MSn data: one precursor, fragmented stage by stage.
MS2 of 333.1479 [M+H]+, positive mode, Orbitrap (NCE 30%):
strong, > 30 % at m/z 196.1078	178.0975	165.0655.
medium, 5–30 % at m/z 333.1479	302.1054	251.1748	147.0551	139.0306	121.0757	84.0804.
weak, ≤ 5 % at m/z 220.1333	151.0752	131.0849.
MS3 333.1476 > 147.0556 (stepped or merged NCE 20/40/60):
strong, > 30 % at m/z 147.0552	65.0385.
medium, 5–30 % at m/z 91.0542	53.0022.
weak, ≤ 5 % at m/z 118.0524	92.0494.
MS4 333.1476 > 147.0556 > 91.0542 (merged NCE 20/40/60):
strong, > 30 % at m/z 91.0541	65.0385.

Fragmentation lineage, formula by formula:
C17H22ClN4O+ -(C9H15ClN2)-> C8H7N2O+ -(CN2O)-> C7H7+
formula	C17H21ClN4O
smiles	CN1CCCC1c1cc(C(=O)NCCc2ccc(Cl)cc2)n[nH]1
